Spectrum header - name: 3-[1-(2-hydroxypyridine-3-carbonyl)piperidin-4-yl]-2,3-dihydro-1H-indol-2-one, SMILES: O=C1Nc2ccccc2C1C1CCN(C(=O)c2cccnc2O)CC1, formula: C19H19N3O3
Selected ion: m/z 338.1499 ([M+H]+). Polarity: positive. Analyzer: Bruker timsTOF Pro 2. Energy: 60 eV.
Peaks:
82.067 7 C5H8N+
84.081 6 C5H10N+
94.029 60 C5H4NO+
122.025 100 C6H4NO2+
128.050 4 C9H6N+
130.066 5 C9H8N+
132.045 13 C8H6NO+
144.081 4 C10H10N+
158.061 4 C10H8NO+
172.076 7 C11H10NO+
172.113 5 C12H14N+
200.107 5 C13H14NO+
Ion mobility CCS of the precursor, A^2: 180.0
